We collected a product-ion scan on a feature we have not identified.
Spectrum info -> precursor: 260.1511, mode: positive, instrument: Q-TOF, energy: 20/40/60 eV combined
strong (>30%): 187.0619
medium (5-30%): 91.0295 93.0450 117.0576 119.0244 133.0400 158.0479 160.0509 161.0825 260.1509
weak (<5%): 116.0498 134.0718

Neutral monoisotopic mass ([M+H]+): 260.1511 - 1.0073 = 259.1438 Da
Neutral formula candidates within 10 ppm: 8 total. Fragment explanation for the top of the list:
C13H17N5O +2.0 ppm, 100%
C10H18FN5O2 -2.4 ppm, 17%
C13H25NS2 +3.8 ppm, 55%
Evidence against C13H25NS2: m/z 119.0244 is matched only by C6H3N2O+ from C13H17N5O.
Scoring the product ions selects C13H17N5O (mass error +2.0 ppm, RDBE 8).
Top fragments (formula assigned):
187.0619 C9H7N4O+, loss of C4H11N
161.0825 C8H9N4+, loss of C5H9NO
133.0400 C7H5N2O+, loss of C6H13N3
119.0244 C6H3N2O+, loss of C7H15N3
91.0295 C5H3N2+, loss of C8H15N3O
Observed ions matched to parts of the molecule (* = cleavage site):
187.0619 *C(=O)Nc1ccc(-n2cccn2)nc1
161.0825 *Nc1ccc(-n2cccn2)nc1
119.0244 *C(=O)Nc1ccc(*)nc1
91.0295 *Nc1ccc(*)nc1
Match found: C13H17N5O / CC(C)CNC(=O)Nc1ccc(-n2cccn2)nc1
